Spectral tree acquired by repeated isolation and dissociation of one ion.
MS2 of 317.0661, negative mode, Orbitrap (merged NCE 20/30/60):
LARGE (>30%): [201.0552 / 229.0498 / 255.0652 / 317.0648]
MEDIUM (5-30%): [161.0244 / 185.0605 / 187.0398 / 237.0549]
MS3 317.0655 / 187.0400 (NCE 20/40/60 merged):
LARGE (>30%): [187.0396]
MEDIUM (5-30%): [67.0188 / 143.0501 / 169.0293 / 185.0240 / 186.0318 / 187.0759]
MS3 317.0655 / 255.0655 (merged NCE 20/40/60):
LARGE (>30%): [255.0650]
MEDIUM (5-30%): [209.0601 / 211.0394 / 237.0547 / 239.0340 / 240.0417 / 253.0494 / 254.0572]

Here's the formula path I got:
C16H13O7-, minus C5H6O4 gives C11H7O3-
C16H13O7-, minus CH2O3 gives C15H11O4-
Q: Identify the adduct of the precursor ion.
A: [M-H]-
Q: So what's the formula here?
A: C16H14O7
Q: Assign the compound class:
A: Organoheterocyclic compounds > Naphthopyrans > Naphthopyranones
Q: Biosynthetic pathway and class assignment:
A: Polyketides / Naphthalenes
Q: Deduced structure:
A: CC1OC(CC(=O)O)CC23OC12C(=O)c1c(O)cccc1C3=O
Q: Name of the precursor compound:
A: Nanaomycin E
Q: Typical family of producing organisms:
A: Streptomycetaceae
